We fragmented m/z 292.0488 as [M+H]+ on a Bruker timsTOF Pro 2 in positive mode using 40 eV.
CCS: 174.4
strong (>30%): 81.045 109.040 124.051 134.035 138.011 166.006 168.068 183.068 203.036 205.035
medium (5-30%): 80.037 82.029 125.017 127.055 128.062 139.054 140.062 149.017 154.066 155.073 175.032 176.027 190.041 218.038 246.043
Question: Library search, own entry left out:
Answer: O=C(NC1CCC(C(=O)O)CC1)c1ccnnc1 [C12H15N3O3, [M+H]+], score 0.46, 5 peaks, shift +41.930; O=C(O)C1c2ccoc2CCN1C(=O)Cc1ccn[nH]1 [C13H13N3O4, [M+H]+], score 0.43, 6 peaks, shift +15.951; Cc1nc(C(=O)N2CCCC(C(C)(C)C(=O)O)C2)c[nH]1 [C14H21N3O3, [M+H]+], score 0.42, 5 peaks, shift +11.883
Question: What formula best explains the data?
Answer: C13H10ClN3O3
Question: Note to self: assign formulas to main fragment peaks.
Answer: 134.035 C6H4N3O+; 124.051 C5H6N3O+; 109.040 C5H5N2O+
Question: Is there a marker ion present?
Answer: 125.017 = chlorobenzyl
Question: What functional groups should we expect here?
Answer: carboxylic acid; amide; benzene ring; aryl chloride
Question: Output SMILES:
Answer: O=C(NC(C(=O)O)c1ccc(Cl)cc1)c1ccnnc1
